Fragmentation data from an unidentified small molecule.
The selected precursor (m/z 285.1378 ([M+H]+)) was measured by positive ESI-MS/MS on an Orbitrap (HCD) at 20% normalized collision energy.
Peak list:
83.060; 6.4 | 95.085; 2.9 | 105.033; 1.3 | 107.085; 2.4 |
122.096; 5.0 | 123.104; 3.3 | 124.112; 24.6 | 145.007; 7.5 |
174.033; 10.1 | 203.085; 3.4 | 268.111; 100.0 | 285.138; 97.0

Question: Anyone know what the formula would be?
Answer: C12H20N4O2S
Question: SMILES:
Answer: Cc1[nH]ncc1S(=O)(=O)N1CC2CCCC(N)C2C1
